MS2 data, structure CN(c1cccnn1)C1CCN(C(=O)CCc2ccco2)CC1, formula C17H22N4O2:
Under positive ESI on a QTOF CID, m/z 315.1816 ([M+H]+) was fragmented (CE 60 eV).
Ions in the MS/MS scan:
m/e;Abund (%)
77.041;4
81.033;100
82.066;13
84.081;36
95.050;8
97.063;4
110.072;44
111.068;10
CCS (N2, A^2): 169.2
